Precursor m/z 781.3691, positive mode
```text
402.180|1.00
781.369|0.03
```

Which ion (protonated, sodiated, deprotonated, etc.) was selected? [2M+Na]+. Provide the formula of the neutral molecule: C22H25N3O3. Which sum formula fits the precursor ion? C44H50N6NaO6+. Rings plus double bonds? 12. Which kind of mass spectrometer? Bruker timsTOF Pro 2. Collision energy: 20 eV. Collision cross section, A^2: 280.0.
